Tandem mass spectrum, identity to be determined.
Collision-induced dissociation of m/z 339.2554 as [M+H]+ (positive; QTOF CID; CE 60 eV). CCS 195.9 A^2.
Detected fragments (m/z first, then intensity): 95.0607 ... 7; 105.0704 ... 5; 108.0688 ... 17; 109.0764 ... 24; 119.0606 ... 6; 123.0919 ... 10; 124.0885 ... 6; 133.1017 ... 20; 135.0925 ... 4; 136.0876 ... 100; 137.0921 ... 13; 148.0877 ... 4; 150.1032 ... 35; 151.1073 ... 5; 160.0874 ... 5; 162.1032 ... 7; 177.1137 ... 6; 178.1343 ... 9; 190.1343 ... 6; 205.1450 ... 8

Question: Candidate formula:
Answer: C21H30N4
Question: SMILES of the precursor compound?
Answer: c1c(C)c(C)cc(CNC2CCN(c3cc(C)nc(C)n3)CC2)c1C
